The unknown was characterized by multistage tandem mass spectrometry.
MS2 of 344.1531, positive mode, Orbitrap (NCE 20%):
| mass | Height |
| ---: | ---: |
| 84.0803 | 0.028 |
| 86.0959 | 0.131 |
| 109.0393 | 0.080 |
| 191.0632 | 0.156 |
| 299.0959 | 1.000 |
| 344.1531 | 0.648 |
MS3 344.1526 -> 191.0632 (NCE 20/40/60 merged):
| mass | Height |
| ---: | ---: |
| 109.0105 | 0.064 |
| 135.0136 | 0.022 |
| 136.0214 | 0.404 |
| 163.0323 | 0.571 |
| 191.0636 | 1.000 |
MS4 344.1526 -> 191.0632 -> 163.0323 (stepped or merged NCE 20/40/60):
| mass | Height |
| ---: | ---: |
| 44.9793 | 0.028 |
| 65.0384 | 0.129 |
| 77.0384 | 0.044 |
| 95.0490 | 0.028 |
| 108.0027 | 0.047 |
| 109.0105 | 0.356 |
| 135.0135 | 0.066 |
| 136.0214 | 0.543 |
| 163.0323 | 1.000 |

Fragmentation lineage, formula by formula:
C17H22N5OS+ -(C7H11N3O)-> C10H11N2S+ -(C2H4)-> C8H7N2S+
Adduct: [M+H]+. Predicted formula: C17H21N5OS. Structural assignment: CN(C)CCCN(C(=O)c1ccn(C)n1)c1nc2ccccc2s1.
